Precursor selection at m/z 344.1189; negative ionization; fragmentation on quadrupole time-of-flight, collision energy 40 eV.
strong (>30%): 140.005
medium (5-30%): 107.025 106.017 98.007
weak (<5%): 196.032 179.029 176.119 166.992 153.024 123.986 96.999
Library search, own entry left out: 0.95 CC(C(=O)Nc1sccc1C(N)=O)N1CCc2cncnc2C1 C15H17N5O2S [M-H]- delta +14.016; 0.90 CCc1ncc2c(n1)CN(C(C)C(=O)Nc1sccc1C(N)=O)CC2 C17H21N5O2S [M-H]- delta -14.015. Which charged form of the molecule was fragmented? [M-H]-. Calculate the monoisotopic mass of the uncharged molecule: 345.1259. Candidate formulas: C16H19N5O2S (+0.7 ppm), C9H22ClFN7O2P (+4.8 ppm), C9H19F3N7O2P (-8.2 ppm), C13H23N5O2S2 (-9.1 ppm); 65 CHNOPSFCl formulas within 10 ppm. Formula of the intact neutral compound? C16H19N5O2S. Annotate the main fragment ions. 123.986 C5H2NOS-; 98.007 C4H4NS-; 96.999 C4H3NS-. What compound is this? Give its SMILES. Cc1ncc2c(n1)CN(C(C)C(=O)Nc1sccc1C(N)=O)CC2. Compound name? 2-(2-{2-methyl-5H,6H,7H,8H-pyrido[3,4-d]pyrimidin-7-yl}propanamido)thiophene-3-carboxamide.
